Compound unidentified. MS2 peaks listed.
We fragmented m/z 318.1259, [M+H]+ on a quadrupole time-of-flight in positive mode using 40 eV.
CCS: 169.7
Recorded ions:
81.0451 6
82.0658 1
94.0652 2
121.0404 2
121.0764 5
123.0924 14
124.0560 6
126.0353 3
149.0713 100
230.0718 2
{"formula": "C16H16FN3O3", "smiles": "O=C(O)Cc1ccc(NC(=O)c2cnn3c2CCCC3)cc1F"}
